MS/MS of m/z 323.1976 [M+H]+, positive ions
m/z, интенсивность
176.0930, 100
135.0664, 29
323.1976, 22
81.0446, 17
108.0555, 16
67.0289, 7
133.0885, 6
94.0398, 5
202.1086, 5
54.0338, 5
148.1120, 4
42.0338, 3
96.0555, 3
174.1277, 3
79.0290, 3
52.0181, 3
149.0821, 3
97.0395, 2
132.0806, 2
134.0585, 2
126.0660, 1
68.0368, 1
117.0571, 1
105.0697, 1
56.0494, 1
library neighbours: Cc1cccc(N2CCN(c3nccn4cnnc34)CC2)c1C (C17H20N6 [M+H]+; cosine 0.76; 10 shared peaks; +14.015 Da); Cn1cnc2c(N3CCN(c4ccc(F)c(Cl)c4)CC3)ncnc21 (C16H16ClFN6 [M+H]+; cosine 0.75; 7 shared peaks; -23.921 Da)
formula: C18H22N6
precursor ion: C18H23N6+
smiles: Cc1cccc(N2CCN(c3nccn4c(C)nnc34)CC2)c1C
instrument: Orbitrap ID-X, MSn scans merged into one pseudo-MS2
collision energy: stepped or merged NCE 20/30/40/60
